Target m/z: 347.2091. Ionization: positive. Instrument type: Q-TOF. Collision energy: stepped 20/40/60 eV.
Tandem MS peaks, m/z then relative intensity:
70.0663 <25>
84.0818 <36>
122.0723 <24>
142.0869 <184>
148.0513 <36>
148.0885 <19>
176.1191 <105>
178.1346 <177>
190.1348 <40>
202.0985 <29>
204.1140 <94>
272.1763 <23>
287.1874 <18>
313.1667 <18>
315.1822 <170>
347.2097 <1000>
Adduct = [M+H]+
Neutral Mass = 346.2005
Candidate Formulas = C12H28F2N4O5 (-2.8 ppm), C18H26N4O3 (+3.8 ppm), C15H28ClFN6 (-8.6 ppm); 28 CHNOPSFCl formulas within 10 ppm
Formula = C18H26N4O3
Fragments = 315.1822 C17H23N4O2+; 204.1140 C11H14N3O+; 190.1348 C11H16N3+; 178.1346 C10H16N3+; 176.1191 C10H14N3+; 148.0513 C7H6N3O+; 142.0869 C7H12NO2+; 84.0818 C5H10N+
Smiles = COC(=O)N1CCCC(C(=O)Nc2ccc(N3CCCCC3)nc2)C1
